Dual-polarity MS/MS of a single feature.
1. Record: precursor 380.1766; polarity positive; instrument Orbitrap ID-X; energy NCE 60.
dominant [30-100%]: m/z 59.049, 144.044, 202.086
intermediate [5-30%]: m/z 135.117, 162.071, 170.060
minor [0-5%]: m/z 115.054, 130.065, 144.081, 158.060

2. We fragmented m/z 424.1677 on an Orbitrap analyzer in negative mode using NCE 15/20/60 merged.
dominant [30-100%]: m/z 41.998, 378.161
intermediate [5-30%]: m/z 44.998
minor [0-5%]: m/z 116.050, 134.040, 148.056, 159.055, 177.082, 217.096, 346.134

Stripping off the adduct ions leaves 379.1693 from 380.1766 as [M+H]+; 379.1695 from 424.1677 as [M+HCOO]-.
Which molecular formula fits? C22H22FN3O2
Which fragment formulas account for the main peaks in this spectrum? from the [M+HCOO]- precursor, 378.161 C22H21FN3O2-, 41.998 CNO-
Proposed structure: COCCn1cc(C(=O)NCCc2c[nH]c3ccc(F)cc23)c2ccccc21
